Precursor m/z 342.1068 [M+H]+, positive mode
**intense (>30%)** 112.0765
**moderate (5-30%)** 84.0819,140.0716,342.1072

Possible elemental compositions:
C18H16FN3OS (-0.8 ppm), C15H14F3N3O3 (+2.3 ppm), C9H17ClFN7O4 (-5.7 ppm), C8H19F3N3O6P (+9.3 ppm); 80 CHNOPSFCl formulas within 10 ppm
What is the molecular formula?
C15H14F3N3O3
Substructures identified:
lactam, benzene ring, trifluoromethyl
Structural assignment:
CN1CCC(C)(c2nc(-c3ccc(OC(F)(F)F)cc3)no2)C1=O
Which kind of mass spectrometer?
Bruker timsTOF Pro 2
CE:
stepped 20/40/60 eV
Collision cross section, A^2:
177.3
